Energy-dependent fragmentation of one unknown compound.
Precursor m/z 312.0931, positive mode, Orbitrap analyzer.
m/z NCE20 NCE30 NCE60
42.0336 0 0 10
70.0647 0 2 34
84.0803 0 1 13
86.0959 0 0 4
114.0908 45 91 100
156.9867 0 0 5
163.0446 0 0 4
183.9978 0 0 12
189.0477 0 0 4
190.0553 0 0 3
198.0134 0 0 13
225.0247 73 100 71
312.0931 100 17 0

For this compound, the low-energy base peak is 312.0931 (C14H19ClN3OS+) and the high-energy base peak is 114.0908 (C6H12NO+).
1. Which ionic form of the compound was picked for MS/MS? [M+H]+
2. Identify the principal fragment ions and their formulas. 225.0247 C10H10ClN2S+, 183.9978 C8H7ClNS+, 114.0908 C6H12NO+, 84.0803 C5H10N+, 70.0647 C4H8N+, 42.0336 C2H4N+
3. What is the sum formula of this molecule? C14H18ClN3OS
4. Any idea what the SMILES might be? Cc1cc(Cl)cc2sc(NCCN3CCOCC3)nc12
